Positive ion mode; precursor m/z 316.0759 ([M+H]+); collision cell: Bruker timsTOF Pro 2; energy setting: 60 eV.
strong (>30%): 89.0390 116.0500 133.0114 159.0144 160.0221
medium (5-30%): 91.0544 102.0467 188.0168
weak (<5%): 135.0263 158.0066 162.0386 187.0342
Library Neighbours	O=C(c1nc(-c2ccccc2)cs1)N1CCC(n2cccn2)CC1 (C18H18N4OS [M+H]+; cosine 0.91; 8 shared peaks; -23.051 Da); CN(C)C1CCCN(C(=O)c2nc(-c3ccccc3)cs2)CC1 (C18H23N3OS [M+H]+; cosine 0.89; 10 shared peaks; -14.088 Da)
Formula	C15H13N3O3S
Groups	amide; imide; benzene ring; thiazole
Name	N-(2,6-dioxopiperidin-3-yl)-4-phenyl-1,3-thiazole-2-carboxamide
Smiles	O=C1CCC(NC(=O)c2nc(-c3ccccc3)cs2)C(=O)N1
